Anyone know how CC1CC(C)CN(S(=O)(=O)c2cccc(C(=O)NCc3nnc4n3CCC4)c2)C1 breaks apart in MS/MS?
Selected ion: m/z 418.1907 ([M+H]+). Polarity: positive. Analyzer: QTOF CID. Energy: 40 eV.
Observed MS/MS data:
105.034 0.401 C7H5O+
110.072 0.055 C5H8N3+
112.112 0.081 C7H14N+
121.029 0.175
122.072 0.750 C6H8N3+
168.996 0.458 C7H5O3S+
204.139 0.231
231.125 0.105
232.134 0.373
242.116 0.106
280.101 1.000 C14H18NO3S+
418.192 0.850 C20H28N5O3S+
Ion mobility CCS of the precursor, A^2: 210.8
